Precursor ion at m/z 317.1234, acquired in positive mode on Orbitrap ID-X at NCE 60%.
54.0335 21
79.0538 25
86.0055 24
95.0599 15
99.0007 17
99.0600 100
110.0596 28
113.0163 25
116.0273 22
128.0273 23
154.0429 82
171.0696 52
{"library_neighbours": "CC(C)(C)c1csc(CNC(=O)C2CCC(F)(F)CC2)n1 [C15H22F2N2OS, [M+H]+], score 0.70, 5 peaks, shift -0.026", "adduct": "[M+H]+", "candidate_formulas": "C10H16F4N4O3 (+0.9 ppm), C10H25ClN4OS2 (+0.9 ppm), C14H20O8 (+1.0 ppm), C13H18F2N4OS (-2.6 ppm), C15H22ClFN2S (-4.8 ppm); 23 CHNOPSFCl formulas within 5 ppm", "formula": "C13H18F2N4OS", "fragments": "171.0696 C6H11N4S+; 154.0429 C6H8N3S+; 99.0600 C6H8F+", "smiles": "Cc1nnc(N2CC(NC(=O)C3CCC(F)(F)CC3)C2)s1"}
